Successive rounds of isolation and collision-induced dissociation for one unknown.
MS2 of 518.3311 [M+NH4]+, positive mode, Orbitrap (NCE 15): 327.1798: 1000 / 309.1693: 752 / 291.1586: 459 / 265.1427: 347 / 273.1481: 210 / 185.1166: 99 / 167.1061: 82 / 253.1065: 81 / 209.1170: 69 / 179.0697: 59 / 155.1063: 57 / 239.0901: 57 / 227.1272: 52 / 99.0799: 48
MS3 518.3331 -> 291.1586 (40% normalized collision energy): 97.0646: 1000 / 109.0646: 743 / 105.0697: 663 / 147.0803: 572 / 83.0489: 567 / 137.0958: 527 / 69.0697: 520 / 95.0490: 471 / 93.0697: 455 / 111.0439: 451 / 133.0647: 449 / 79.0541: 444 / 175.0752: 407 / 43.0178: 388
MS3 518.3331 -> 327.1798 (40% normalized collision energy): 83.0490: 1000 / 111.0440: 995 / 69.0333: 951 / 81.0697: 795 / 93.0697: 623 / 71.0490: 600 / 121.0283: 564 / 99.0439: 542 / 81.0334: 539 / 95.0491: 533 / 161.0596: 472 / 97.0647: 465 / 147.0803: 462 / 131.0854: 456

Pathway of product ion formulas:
C26H48NO9+ -(C9H25NO5)-> C17H23O4+
C26H48NO9+ -(C9H21NO3)-> C17H27O6+
FORMULA	C26H44O9
NAME	Mupirocin
SMILES	CC(=CC(=O)OCCCCCCCCC(=O)O)CC1OCC(CC2OC2C(C)C(C)O)C(O)C1O
